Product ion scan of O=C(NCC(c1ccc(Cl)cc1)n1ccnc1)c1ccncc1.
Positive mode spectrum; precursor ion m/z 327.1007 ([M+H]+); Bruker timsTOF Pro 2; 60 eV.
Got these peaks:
MZ=69.045|INT=26 C3H5N2+, MZ=78.034|INT=100 C5H4N+, MZ=106.029|INT=34 C6H4NO+, MZ=169.089|INT=7, MZ=204.058|INT=3
